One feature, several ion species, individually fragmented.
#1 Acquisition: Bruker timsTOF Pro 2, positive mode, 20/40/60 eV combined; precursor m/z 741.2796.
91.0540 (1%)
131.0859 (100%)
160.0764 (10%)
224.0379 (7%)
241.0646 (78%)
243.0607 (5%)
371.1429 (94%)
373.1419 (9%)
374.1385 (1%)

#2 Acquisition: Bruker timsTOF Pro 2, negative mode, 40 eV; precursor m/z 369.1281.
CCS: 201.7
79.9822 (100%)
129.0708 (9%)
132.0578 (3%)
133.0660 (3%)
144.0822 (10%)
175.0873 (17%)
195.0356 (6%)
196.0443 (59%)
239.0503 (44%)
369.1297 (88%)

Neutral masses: 370.1362 from 741.2796 as [2M+H]+; 370.1354 from 369.1281 as [M-H]-.
{"formula": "C20H22N2O3S", "fragments": "from the [2M+H]+ precursor, 224.0379 C10H10NO3S+; 160.0764 C10H10NO+; 131.0859 C10H11+", "smiles": "Cc1cccc2c1CCC2NC(=O)c1cc2c(c(S(N)(=O)=O)c1)CCC2"}
